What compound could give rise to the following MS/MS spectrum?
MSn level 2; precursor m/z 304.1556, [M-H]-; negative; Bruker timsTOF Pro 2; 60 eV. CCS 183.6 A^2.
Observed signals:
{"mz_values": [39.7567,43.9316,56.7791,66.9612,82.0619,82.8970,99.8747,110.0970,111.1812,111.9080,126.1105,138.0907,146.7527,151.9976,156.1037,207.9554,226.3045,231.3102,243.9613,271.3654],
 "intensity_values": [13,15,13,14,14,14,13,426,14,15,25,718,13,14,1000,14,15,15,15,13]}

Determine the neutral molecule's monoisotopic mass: 305.1627. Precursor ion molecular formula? C17H22NO4-. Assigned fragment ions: 156.1037 C8H14NO2-; 138.0907 C8H12NO-; 110.0970 C7H12N-. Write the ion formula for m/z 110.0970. C7H12N-. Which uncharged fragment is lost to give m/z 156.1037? C9H8O2. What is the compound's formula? C17H23NO4. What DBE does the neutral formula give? 7. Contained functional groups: carboxylic acid; amide; methoxy; benzene ring; piperidine. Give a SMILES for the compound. COc1ccc(CC(=O)N2CCCCC2CCC(=O)O)cc1.
